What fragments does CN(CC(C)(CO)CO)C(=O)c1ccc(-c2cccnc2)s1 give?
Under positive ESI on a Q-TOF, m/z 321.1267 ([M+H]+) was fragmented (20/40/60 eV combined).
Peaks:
104.0503 4 C7H6N+
117.0581 10
160.0223 14 C9H6NS+
161.0300 32 C9H7NS+
175.0402 2
188.0173 7 C10H6NOS+
190.0453 3
202.0694 5
206.0280 4 C10H8NO2S+
219.0669 3
321.1287 100 C16H21N2O3S+
Ion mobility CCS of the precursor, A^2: 185.9
